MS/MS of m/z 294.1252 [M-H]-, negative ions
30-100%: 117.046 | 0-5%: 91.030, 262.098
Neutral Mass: 295.1321
Candidate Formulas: C17H17N3O2 (+1.4 ppm), C12H20F3N3S (-1.8 ppm), C9H18F5N3O2 (+1.9 ppm), C15H16F3N3 (+9.6 ppm); 23 CHNOPSFCl formulas within 10 ppm
Formula: C17H17N3O2
Fragments: 117.046 C7H5N2-
Groups: amide, methoxy, benzene ring, pyridine, imidazole
Name: N-[2-(2-methoxyethyl)phenyl]imidazo[1,2-a]pyridine-6-carboxamide
Smiles: COCCc1ccccc1NC(=O)c1ccc2nccn2c1
Instrument: Bruker timsTOF Pro 2
Collision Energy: 40 eV
Ccs: 170.7
